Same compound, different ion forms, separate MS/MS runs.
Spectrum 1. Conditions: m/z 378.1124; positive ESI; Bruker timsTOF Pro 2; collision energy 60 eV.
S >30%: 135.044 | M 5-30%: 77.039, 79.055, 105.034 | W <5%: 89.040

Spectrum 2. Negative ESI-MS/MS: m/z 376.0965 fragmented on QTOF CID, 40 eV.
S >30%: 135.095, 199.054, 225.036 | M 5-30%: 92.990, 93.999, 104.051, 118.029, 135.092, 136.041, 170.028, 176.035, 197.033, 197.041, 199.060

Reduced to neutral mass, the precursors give 377.1051 from 378.1124 as [M+H]+; 377.1038 from 376.0965 as [M-H]-.
1. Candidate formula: C17H19N3O5S
2. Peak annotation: from the [M+H]+ precursor, 135.044 C8H7O2+, 105.034 C7H5O+, 79.055 C6H7+, 77.039 C6H5+
3. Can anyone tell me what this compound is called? 3-[(1,3-dioxaindan-5-yl)methyl]-1-{[3-(methylsulfamoyl)phenyl]methyl}urea
4. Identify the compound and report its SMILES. c1ccc(CNC(=O)NCc2ccc3c(c2)OCO3)cc1S(=O)(=O)NC
